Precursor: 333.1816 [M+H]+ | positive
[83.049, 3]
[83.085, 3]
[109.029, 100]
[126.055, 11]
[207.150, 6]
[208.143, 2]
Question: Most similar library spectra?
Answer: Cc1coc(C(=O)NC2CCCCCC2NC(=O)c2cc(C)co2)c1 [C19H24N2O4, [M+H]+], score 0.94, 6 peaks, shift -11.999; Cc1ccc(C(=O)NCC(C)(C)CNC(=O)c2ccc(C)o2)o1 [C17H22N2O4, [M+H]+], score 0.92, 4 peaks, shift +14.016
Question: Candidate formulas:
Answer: C18H24N2O4 (+2.2 ppm), C16H26F2N2OS (+2.8 ppm), C17H29ClO4 (-3.4 ppm), C12H25N6O3P (+5.3 ppm), C18H27ClF2O (+7.4 ppm); 35 CHNOPSFCl formulas within 10 ppm
Question: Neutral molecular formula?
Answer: C18H24N2O4
Question: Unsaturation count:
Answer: 8
Question: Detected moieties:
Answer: amide, furan
Question: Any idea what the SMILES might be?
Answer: C(=O)(NC(C)(CNC(=O)c1ccoc1C)C(C)C)c1ccoc1C
Question: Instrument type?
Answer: Bruker timsTOF Pro 2
Question: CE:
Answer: 40 eV
Question: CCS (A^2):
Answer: 179.7
